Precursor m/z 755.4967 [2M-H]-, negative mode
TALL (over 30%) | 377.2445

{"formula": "C21H34N2O4", "rdbe": "6", "instrument": "Bruker timsTOF Pro 2", "collision_energy": "40 eV", "ccs": "279.8"}
